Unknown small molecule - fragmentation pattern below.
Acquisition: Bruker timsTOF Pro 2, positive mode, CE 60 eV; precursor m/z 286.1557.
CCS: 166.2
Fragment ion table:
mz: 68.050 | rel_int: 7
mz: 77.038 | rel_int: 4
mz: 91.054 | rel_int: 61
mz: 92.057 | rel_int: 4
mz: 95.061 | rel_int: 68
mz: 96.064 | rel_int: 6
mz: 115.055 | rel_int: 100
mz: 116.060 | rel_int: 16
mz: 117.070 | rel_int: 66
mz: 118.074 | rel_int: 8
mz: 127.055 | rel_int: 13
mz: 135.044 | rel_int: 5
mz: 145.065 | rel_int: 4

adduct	[M+H]+
formula	C16H19N3O2
smiles	Cc1c[nH]nc1CN1CCCC1c1ccc2c(c1)OCO2
